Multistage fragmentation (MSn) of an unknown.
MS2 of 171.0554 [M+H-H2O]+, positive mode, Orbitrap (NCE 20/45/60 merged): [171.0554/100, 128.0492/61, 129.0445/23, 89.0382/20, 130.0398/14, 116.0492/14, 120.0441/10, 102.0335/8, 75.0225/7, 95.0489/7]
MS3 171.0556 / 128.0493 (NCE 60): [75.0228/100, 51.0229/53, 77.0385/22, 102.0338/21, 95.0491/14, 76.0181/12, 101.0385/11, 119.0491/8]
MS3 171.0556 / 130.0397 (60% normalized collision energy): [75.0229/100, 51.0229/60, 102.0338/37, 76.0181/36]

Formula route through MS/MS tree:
C10H7N2O+, minus CHNO gives C9H6N+
formula: C10H8N2O2
smiles: Nc1c(C(=O)O)cnc2ccccc12
